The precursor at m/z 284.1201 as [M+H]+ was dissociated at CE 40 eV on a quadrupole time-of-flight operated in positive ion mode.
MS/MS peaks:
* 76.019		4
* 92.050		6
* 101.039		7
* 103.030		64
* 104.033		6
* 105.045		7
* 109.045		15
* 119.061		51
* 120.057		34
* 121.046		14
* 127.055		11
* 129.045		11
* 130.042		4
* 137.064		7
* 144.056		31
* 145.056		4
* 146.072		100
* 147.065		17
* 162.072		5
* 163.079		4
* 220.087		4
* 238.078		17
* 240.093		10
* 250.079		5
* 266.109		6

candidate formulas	C18H18ClN (+0.2 ppm), C16H14FN3O (+2.6 ppm), C9H22N3O3PS (+3.1 ppm); 21 CHNOPSFCl formulas within 10 ppm
formula	C16H14FN3O
diagnostic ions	109.045 = fluorobenzyl
smiles	N#Cc1ccc(N2CCOC(c3ccc(F)cc3)C2)nc1
